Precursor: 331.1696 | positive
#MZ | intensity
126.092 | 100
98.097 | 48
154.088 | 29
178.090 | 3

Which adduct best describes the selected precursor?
[M+H]+
What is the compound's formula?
C15H26N2O4S
Interpreted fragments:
178.090 C7H16NO2S+; 154.088 C8H12NO2+; 126.092 C7H12NO+; 98.097 C6H12N+
2D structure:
CS(=O)(=O)CC1CCCN(C(=O)CN2CCCCCC2=O)C1
Instrument:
Bruker timsTOF Pro 2
Energy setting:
40 eV
CCS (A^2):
171.6
